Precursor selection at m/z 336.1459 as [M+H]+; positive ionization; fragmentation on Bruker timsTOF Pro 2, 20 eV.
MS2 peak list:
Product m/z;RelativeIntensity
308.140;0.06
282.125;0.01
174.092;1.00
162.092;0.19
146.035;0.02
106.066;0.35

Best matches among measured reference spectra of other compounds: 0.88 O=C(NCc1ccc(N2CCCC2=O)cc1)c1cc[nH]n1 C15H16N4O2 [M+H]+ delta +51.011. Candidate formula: C18H17N5O2. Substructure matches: amide; benzene ring. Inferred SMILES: O=C(NCc1ccc(NC(=O)C2CC2)cc1)c1ccc2[nH]nnc2c1.
